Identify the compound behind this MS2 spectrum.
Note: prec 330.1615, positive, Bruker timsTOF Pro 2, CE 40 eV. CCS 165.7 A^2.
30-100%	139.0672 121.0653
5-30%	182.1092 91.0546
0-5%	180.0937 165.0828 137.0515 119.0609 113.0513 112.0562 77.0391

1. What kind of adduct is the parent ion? [M+H]+
2. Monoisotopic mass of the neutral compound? 329.1540
3. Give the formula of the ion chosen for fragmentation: C18H21FN3O2+
4. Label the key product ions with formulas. 182.1092 C9H13FN3+; 139.0672 C7H8FN2+; 121.0653 C8H9O+
5. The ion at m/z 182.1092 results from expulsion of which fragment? C9H8O2
6. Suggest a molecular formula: C18H20FN3O2
7. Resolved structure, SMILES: C1CN(C(=O)Cc2cccc(OC)c2)CCN1c1ncccc1F
